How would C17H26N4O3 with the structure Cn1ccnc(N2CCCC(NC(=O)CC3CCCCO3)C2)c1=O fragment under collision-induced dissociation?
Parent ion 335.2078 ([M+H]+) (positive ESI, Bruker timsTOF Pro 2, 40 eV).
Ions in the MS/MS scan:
192.114 100
138.066 26
164.083 21
85.065 14
126.091 4
84.081 4
335.208 4
151.087 4
209.140 3
210.149 3
81.070 3
126.067 3
CCS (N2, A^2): 180.0
